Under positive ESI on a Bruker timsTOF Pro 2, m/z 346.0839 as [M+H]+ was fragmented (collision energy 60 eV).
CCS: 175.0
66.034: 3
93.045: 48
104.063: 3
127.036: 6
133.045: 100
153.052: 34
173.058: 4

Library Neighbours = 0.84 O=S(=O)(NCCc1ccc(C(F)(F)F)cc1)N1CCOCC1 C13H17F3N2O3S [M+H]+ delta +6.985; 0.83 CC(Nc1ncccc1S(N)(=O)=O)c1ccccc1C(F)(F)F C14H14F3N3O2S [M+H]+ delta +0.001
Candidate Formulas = C14H14F3N3O2S (+2.1 ppm), C16H12F5NO2 (-6.4 ppm), C9H17F2N5O3S2 (+7.3 ppm); 98 CHNOPSFCl formulas within 10 ppm
Formula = C14H14F3N3O2S
Fragments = 173.058 C9H8F3+; 127.036 C7H5F2+; 93.045 C5H5N2+
Smiles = C(F)(F)(F)c1ccc(C(C)Nc2ncccc2S(N)(=O)=O)cc1
